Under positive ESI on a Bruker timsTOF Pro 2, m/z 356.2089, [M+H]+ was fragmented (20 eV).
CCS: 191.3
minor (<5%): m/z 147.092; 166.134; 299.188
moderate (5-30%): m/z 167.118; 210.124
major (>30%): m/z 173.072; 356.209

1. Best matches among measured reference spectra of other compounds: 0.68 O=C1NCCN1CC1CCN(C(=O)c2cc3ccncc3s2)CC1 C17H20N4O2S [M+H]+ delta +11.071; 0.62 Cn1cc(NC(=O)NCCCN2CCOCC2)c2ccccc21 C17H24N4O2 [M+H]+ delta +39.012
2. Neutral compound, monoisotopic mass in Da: 355.2008
3. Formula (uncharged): C19H25N5O2
4. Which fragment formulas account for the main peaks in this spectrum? 210.124 C10H16N3O2+, 173.072 C10H9N2O+, 167.118 C9H15N2O+, 147.092 C9H11N2+
5. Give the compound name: 6,7-dimethyl-N-{3-methyl-2'-oxo-[1,3'-bipyrrolidin]-3-yl}pyrazolo[1,5-a]pyridine-3-carboxamide
6. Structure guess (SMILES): Cc1ccc2c(C(=O)NC3(C)CCN(C4CCNC4=O)C3)cnn2c1C
